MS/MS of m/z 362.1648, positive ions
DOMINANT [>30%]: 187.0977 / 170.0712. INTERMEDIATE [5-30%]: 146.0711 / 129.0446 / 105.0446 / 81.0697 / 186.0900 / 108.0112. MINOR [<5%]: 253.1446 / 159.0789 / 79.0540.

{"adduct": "[M+H]+", "candidate_formulas": "C17H23N5O2S (+0.8 ppm), C12H26F3N5S2 (-1.8 ppm), C12H27NO11 (-2.5 ppm); 32 CHNOPSFCl formulas within 5 ppm", "formula": "C17H23N5O2S", "fragments": "187.0977 C10H11N4+; 170.0712 C10H8N3+; 146.0711 C8H8N3+", "groups": "sulfonamide; pyridine; pyrimidine", "smiles": "Cc1nc(NC2CCCC2CNS(C)(=O)=O)cc(-c2ccccn2)n1", "instrument": "Orbitrap ID-X", "collision_energy": "NCE 60"}
